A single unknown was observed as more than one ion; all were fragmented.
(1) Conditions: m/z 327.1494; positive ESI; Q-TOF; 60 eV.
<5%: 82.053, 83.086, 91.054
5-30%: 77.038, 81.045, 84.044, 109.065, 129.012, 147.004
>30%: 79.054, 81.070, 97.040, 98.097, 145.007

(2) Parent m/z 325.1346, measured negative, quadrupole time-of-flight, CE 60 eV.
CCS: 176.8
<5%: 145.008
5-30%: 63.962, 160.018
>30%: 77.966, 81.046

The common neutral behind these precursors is 326.1421 from 327.1494 as [M+H]+, 326.1419 from 325.1346 as [M-H]-.
Question: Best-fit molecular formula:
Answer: C14H22N4O3S
Question: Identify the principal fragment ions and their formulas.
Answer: from the [M-H]- precursor, 160.018 C4H6N3O2S-; 145.008 C4H5N2O2S-; 81.046 C4H5N2-; 77.966 NO2S-; 63.962 O2S-
Question: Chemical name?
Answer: 1-(1-methyl-1H-pyrazole-4-sulfonamido)-N-(prop-2-en-1-yl)cyclohexane-1-carboxamide
Question: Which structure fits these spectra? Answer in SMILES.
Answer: C=CCNC(=O)C1(NS(=O)(=O)c2cnn(C)c2)CCCCC1
